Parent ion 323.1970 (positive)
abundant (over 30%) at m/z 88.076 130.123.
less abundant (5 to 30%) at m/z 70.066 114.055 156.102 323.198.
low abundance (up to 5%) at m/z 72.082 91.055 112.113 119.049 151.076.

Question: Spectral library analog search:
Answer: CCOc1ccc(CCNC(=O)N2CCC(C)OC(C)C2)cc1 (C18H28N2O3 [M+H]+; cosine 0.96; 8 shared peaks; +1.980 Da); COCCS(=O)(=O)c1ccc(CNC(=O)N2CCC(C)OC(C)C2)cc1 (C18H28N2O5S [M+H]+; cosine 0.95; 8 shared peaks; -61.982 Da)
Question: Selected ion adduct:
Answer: [M+H]+
Question: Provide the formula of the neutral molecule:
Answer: C17H26N2O4
Question: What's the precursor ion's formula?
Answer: C17H27N2O4+
Question: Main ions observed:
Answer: 130.123 C7H16NO+; 88.076 C4H10NO+; 70.066 C4H8N+
Question: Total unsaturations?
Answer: 6
Question: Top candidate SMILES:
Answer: C(=O)(NCCc1ccc(O)c(OC)c1)N1CCC(C)OC(C)C1
Question: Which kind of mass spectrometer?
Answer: Bruker timsTOF Pro 2
Question: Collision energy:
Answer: stepped 20/40/60 eV
Question: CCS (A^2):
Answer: 175.1
